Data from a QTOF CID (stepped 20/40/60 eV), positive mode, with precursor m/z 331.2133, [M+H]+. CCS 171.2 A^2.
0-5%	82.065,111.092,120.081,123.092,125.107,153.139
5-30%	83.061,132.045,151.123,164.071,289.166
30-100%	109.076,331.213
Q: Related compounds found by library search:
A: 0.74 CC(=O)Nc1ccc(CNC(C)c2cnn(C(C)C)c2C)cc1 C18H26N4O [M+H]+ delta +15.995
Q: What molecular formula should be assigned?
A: C18H26N4O2
Q: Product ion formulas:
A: 164.071 C9H10NO2+; 132.045 C8H6NO+; 109.076 C6H9N2+
Q: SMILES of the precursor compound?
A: COC(=O)Nc1ccc(CNC(C)c2cnn(C(C)C)c2C)cc1
